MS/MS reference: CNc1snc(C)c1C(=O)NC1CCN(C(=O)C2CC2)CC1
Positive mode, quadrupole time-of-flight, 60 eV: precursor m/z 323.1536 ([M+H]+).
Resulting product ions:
mz	height	assignment
70.9824	13
74.0059	36
82.0287	76	C4H4NO+
84.0810	24	C5H10N+
84.9742	34
86.0059	100
114.0012	50
155.0277	87	C6H7N2OS+
CCS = 172.3
